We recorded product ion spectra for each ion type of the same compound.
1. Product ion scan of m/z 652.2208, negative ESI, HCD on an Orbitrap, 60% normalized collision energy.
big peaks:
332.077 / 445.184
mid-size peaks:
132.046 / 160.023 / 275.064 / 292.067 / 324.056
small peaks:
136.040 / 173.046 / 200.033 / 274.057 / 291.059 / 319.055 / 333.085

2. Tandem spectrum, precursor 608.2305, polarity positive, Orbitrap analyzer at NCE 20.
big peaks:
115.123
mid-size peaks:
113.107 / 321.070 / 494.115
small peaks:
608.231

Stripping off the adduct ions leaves 607.2226 from 652.2208 as [M+HCOO]-; 607.2232 from 608.2305 as [M+H]+.
Q: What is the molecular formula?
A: C32H32F3N5O2S
Q: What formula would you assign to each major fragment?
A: from the [M+H]+ precursor, 494.115 C26H19F3N3O2S+, 115.123 C6H15N2+, 113.107 C6H13N2+
Q: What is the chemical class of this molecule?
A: Benzene and substituted derivatives / Anilides
Q: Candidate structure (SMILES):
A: CCN1CCN(Cc2ccc(NC(=O)c3ccc(C)c(NC(=O)c4cncc(-c5cccs5)c4)c3)cc2C(F)(F)F)CC1
Q: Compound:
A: ALW-II-41-27
